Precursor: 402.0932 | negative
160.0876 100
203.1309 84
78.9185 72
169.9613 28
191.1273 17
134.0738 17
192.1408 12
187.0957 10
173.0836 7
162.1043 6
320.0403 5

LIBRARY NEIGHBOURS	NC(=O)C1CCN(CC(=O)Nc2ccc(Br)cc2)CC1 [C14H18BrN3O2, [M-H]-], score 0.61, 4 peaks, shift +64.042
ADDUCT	[M-H]-
FORMULA	C18H22BrN5O
DIAGNOSTIC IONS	78.9185 = bromide
RDBE	10
SMILES	N(C(=O)CN1CCC(c2n[nH]c(C3CC3)n2)CC1)c1ccc(Br)cc1
INSTRUMENT	Bruker timsTOF Pro 2
COLLISION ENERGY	60 eV
CCS	191.4
